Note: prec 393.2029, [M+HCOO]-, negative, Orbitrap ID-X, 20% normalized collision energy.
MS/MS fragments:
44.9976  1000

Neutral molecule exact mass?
348.2049
Which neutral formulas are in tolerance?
C17H30F2N2OS (0.0 ppm), C19H28N2O4 (-0.6 ppm), C14H29ClN6O2 (+1.9 ppm), C19H34ClFS (-2.0 ppm), C10H27F3N8S (+4.4 ppm); 16 CHNOPSFCl formulas within 5 ppm
Best-fit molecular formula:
C19H28N2O4
Elucidated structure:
COc1ccc(C2(CNC(=O)NC3CCOCC3)CCOCC2)cc1
